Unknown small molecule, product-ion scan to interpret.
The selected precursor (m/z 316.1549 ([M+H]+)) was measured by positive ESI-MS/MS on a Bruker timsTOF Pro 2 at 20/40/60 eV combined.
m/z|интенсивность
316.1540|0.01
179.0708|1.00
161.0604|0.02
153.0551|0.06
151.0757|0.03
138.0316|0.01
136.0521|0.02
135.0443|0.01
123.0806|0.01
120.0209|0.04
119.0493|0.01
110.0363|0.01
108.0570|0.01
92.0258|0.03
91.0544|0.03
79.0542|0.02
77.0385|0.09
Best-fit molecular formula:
C18H21NO4
Top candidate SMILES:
COc1cc(CNCc2ccccc2CO)cc2c1OCCO2
